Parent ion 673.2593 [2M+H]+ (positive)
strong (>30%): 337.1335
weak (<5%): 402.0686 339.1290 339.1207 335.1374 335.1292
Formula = C15H20N4O3S
Instrument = Bruker timsTOF Pro 2
Collision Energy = 20 eV
Ccs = 244.6
